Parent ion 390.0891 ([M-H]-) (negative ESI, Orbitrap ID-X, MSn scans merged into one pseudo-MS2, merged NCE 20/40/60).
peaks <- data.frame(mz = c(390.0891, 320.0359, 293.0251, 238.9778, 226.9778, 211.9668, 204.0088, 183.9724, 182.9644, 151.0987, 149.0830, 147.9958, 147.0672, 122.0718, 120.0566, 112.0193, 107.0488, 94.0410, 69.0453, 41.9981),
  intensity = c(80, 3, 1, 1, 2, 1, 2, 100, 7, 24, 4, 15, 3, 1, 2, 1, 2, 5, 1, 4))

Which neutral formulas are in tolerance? C18H19Cl2N5O (-0.7 ppm), C12H16F2N7O4P (-1.5 ppm), C12H20ClF2N3O7 (+1.5 ppm), C22H10FN7 (-4.6 ppm); 81 CHNOPSFCl formulas within 5 ppm
Based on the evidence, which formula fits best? C18H19Cl2N5O
Note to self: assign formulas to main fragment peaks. 183.9724 C8H4Cl2N-; 182.9644 C8H3Cl2N-; 151.0987 C7H11N4-; 147.9958 C8H3ClN-; 94.0410 C4H4N3-
Seeing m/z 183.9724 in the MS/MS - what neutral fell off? C10H14N4O
Which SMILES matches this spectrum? c1(Cl)c(Cl)ccc2[nH]c(C(=O)N3CCC(c4nncn4CC)CC3)cc12
